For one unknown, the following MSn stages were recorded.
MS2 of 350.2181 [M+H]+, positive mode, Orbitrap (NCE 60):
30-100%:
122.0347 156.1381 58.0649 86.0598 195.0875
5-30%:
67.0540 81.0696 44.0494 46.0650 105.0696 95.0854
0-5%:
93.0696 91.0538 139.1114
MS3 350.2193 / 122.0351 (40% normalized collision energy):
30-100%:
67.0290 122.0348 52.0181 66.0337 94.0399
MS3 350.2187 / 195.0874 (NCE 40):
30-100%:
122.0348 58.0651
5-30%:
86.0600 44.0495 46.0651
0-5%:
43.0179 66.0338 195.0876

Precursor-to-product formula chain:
C17H28N5O3+, minus C12H24N2O2 gives C5H4N3O+
C17H28N5O3+, minus C9H17NO gives C8H11N4O2+
formula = C17H27N5O3
smiles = CN(C)C(=O)Cn1ccc(NC(=O)N2CCC3(CCOCC3)CC2)n1
